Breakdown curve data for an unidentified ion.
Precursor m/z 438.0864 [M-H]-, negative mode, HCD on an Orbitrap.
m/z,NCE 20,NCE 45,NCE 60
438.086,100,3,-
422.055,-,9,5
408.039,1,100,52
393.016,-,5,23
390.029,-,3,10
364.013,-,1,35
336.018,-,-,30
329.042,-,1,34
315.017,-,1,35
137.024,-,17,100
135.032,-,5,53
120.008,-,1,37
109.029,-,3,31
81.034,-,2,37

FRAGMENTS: 408.039 C20H11ClN3O5-
FORMULA: C22H18ClN3O5
SMILES: COc1cc(C(=O)Nc2ccc(Cl)c(-c3nc4ncccc4o3)c2)cc(OC)c1OC
NAME: N-(4-chloro-3-[1,3]oxazolo[4,5-b]pyridin-2-ylphenyl)-3,4,5-trimethoxybenzamide
